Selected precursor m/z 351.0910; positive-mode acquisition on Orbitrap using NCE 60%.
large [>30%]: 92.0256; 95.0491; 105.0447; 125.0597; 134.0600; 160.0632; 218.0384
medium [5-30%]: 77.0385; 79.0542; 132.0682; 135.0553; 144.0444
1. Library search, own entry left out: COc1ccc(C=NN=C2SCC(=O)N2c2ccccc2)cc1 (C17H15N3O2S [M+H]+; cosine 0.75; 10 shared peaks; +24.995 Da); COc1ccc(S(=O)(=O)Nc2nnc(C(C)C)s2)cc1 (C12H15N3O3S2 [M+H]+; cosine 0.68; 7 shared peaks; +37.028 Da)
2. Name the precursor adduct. [M+H]+
3. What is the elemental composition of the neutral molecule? C18H14N4O2S
4. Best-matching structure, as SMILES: COc1ccc(C2Nn3c(nnc3-c3cc4ccccc4o3)S2)cc1
